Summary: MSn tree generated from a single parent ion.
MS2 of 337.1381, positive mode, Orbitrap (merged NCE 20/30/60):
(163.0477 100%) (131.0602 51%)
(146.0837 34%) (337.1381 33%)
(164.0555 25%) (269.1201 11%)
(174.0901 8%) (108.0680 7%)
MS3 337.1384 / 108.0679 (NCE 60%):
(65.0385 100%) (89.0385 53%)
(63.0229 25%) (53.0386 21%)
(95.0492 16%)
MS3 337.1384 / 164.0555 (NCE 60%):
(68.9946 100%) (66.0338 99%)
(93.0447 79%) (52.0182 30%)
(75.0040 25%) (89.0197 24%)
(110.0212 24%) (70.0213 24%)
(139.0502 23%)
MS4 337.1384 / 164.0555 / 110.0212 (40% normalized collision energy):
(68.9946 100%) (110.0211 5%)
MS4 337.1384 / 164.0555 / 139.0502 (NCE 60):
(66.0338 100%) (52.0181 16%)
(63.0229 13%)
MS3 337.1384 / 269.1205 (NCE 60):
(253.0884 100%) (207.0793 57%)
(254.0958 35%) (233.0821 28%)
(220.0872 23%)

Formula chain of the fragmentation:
C15H16F3N6+, minus C9H9N4 gives C6H7F3N2+
Q: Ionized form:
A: [M+H]+
Q: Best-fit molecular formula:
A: C15H15F3N6
Q: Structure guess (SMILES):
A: CNc1cccc(-c2cn(Cc3cc(C(F)(F)F)nn3C)nn2)c1
